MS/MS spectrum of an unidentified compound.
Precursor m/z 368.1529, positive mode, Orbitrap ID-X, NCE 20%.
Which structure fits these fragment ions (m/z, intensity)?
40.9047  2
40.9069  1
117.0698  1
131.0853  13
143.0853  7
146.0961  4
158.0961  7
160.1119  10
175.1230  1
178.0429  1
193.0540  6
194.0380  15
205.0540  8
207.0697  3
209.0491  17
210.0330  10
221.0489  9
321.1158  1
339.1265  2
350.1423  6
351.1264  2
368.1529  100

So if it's [M+H]+, the molecule itself is 368.1529 - 1.0073 = 367.1456 Da.
Exam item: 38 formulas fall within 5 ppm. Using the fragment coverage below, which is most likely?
C18H23ClFN3O2 -1.8 ppm, 76%
C19H21N5OS -2.9 ppm, 89%
C13H20F3N5O4 -3.0 ppm, 78%
C20H27Cl2NO -3.7 ppm, 76%
C14H24F2N3O4P -4.4 ppm, 77%
Assigned: C19H21N5OS; ppm error -2.9; rings + double bonds 12.
My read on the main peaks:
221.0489 C9H9N4OS+, loss of C10H13N
209.0491 C8H9N4OS+, loss of C11H13N
194.0380 C8H8N3OS+, loss of C11H14N2
160.1119 C11H14N+, loss of C8H8N4OS
131.0853 C10H11+, loss of C9H11N5OS
Compound: Cn1cc(-c2nc(C(=O)N3CC(CN)C(c4ccccc4)C3)cs2)cn1; Formula: C19H21N5OS
